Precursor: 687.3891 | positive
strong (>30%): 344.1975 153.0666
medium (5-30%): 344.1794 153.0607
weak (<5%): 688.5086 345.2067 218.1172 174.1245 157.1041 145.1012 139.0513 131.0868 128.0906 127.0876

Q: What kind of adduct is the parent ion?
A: [2M+H]+
Q: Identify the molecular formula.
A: C19H25N3O3
Q: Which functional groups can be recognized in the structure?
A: amide; alcohol; methoxy; benzene ring; piperidine; pyrazole
Q: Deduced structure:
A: COc1c(C(=O)N2CCC(c3ccccc3)C(CO)C2)c(C)nn1C
Q: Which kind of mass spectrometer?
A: Bruker timsTOF Pro 2
Q: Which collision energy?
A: 20/40/60 eV combined
Q: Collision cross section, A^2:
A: 270.4
